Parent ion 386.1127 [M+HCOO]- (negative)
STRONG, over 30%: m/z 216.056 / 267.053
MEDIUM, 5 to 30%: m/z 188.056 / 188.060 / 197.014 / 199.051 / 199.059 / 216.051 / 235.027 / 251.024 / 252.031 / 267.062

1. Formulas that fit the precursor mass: C15H20ClN3O4 (+0.8 ppm), C14H20N3O5P (+1.3 ppm), C10H21Cl2N7O2 (+3.3 ppm), C10H20ClF4N3O3 (+4.6 ppm); 61 CHNOPSFCl formulas within 10 ppm
2. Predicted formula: C15H20ClN3O4
3. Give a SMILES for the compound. CNC(=O)CC1(O)CCCN(C(=O)c2cnc(OC)c(Cl)c2)C1
4. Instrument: Bruker timsTOF Pro 2
5. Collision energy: 40 eV
6. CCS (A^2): 186.8
